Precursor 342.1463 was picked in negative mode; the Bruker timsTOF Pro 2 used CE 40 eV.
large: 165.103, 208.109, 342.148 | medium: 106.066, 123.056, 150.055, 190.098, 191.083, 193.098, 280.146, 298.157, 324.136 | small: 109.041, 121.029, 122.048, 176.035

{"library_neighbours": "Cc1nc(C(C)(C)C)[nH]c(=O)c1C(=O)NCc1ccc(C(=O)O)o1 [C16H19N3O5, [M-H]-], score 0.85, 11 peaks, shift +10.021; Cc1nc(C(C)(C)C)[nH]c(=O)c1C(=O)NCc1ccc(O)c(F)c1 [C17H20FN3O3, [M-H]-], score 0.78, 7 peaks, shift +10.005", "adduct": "[M-H]-", "neutral_mass": "343.1532", "candidate_formulas": "C18H21N3O4 (+1.1 ppm), C21H20F3N (-3.5 ppm), C11H26FN5O2S2 (+6.9 ppm), C13H27F2N3OS2 (-8.1 ppm), C15H31Cl2NOS (+9.4 ppm); 51 CHNOPSFCl formulas within 10 ppm", "formula": "C18H21N3O4", "fragments": "324.136 C18H18N3O3-, 298.157 C17H20N3O2-, 280.146 C17H18N3O-, 208.109 C10H14N3O2-, 165.103 C9H13N2O-", "smiles": "Cc1nc(C(C)(C)C)[nH]c(=O)c1C(=O)NCc1ccc(C(=O)O)cc1"}
